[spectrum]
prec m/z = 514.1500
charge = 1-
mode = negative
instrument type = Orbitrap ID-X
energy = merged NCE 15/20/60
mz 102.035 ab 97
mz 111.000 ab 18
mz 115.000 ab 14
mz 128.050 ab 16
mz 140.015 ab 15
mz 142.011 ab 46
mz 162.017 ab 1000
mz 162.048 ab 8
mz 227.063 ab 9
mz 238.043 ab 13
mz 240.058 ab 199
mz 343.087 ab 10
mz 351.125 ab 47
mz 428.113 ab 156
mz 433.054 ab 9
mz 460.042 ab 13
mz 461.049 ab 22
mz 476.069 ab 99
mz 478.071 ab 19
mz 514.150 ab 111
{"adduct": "[M-H]-", "formula": "C27H25ClF3N3O2", "smiles": "CC(NC(=O)C(C)(C)Oc1ccc(C(F)(F)F)cn1)C(Cc1ccc(Cl)cc1)c1cccc(C#N)c1"}
